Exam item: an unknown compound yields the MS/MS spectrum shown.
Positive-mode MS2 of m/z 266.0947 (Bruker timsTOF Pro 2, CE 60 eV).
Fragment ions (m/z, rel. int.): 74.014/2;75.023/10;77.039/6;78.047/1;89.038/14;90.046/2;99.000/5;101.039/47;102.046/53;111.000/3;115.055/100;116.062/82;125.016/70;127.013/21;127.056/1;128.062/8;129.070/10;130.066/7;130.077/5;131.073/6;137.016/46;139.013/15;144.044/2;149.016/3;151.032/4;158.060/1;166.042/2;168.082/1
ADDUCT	[M+H]+
FORMULA	C14H16ClNO2
SMILES	O=C(N1CC(O)C1)C1(c2ccc(Cl)cc2)CCC1
